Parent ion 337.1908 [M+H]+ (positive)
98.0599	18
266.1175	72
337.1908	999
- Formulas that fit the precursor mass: C11H22F2N8O2 (+0.4 ppm), C21H24N2O2 (-0.8 ppm), C13H28N4O4S (+1.2 ppm); 15 CHNOPSFCl formulas within 5 ppm
- Top-ranked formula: C21H24N2O2
- Note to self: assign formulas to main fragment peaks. 266.1175 C17H16NO2+
- Which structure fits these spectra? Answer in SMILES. CC(C)c1ccc(C(=O)Nc2ccc(C(=O)N3CCCC3)cc2)cc1
- Instrument: Orbitrap ID-X
- Energy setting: NCE 20
